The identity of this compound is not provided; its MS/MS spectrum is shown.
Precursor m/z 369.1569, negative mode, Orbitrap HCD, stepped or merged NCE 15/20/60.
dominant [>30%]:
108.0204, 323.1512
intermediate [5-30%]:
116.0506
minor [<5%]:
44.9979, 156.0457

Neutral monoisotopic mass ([M+HCOO]-): 369.1569 - 44.9982 = 324.1587 Da
Taking C18H20N4O2 from the 18 candidates at 5 ppm (+0.2 ppm error, RDBE 11).
Taking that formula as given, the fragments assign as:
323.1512 C18H19N4O2-, loss of formic acid from the adduct (CH2O2)
116.0506 C8H6N-, loss of C11H15N3O4
108.0204 C4H2N3O-, loss of C15H19NO3
So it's O=C(Cn1ccc2ccccc21)Nc1cnn(C2CCOCC2)c1, which fits C18H20N4O2.
